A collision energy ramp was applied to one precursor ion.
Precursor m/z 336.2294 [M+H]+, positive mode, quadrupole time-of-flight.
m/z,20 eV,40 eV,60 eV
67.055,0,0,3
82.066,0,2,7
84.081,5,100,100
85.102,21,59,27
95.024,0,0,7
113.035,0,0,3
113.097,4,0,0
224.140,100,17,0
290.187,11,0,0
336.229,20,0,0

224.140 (C11H18N3O2+) is most intense at low collision energy but is overtaken by 84.081 (C5H10N+) at high collision energy.
Base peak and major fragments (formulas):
290.187 C16H24N3O2+; 224.140 C11H18N3O2+; 85.102 C6H13+; 84.081 C5H10N+
Elemental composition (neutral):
C18H29N3O3
Elucidated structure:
CCOC(=O)c1cnn(C2CCN(C(=O)C(C)C(C)(C)C)CC2)c1
What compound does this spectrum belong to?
ethyl 1-[1-(2,3,3-trimethylbutanoyl)piperidin-4-yl]-1H-pyrazole-4-carboxylate
